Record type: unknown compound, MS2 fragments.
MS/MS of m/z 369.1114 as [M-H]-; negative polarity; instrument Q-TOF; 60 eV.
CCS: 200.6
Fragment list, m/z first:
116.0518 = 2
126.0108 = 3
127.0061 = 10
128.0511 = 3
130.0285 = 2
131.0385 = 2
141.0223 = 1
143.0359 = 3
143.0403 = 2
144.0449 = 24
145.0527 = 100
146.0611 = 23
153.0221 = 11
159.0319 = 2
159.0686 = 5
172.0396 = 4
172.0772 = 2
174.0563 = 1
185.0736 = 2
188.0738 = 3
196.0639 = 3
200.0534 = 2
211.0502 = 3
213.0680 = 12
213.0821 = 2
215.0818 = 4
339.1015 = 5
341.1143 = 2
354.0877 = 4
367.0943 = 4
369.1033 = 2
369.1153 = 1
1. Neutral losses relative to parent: CH2O (formaldehyde) to 339.1015
2. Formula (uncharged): C19H19ClN4O2
3. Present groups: amide, lactam, aniline nitrogen, benzene ring, pyridine, piperazine, aryl chloride
4. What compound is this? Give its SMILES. c1c(C(=O)N2CCN(c3ccc(Cl)cn3)CC2)ccc2c1CCC(=O)N2
